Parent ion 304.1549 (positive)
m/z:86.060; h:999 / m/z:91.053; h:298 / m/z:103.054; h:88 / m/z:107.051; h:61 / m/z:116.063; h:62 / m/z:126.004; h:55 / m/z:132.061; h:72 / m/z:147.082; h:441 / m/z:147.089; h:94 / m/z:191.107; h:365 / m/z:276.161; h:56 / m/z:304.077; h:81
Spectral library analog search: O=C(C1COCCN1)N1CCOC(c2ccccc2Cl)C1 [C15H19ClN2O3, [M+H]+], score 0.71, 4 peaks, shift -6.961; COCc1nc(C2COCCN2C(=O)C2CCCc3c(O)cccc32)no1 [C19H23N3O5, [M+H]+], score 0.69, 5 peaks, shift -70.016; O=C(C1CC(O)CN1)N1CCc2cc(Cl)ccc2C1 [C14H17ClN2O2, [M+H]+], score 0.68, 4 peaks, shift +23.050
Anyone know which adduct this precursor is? [M+H-H2O]+
Formula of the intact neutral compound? C17H23NO5
Output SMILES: C(=O)(CCCCc1ccc(OC)cc1)N1CCOCC1C(=O)O
Instrument: Bruker timsTOF Pro 2
CE: stepped 20/40/60 eV
Collision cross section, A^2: 163.5
